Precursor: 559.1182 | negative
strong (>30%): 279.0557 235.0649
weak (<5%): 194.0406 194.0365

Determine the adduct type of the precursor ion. [2M-H]-
Formula: C11H12N4O3S
MS2 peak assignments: 279.0557 C11H11N4O3S-
Which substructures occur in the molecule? carboxylic acid, amide, pyrazole, thiazole
Any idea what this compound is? 2-{[(1,3-dimethyl-1H-pyrazol-5-yl)formamido]methyl}-1,3-thiazole-4-carboxylic acid
Structure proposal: Cc1cc(C(=O)NCc2nc(C(=O)O)cs2)n(C)n1
MS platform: Bruker timsTOF Pro 2
CE: 20 eV
Collision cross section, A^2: 224.1
